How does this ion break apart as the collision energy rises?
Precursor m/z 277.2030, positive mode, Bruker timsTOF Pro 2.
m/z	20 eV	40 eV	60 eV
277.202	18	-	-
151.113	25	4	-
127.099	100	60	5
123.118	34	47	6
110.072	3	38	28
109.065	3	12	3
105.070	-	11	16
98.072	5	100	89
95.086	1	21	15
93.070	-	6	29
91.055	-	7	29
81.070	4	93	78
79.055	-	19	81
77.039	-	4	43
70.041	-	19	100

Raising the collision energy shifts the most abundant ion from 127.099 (C5H11N4+) to 70.041 (C2H4N3+).
Ionized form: [M+H]+. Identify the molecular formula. C15H24N4O. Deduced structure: CCn1cnnc1CNC(=O)C1C(C=C(C)C)C1(C)C. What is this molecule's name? N-[(4-ethyl-4H-1,2,4-triazol-3-yl)methyl]-2,2-dimethyl-3-(2-methylprop-1-en-1-yl)cyclopropane-1-carboxamide.
